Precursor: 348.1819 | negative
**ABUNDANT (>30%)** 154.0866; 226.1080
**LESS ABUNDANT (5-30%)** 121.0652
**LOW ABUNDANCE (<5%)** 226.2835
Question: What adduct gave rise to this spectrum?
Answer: [M-H]-
Question: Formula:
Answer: C19H27NO5
Question: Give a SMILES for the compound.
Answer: Cc1cccc(OCCC(=O)N(CCC(=O)O)C2CCOCC2)c1C
Question: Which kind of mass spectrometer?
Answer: Bruker timsTOF Pro 2
Question: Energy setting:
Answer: 20 eV
Question: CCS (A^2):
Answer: 212.4
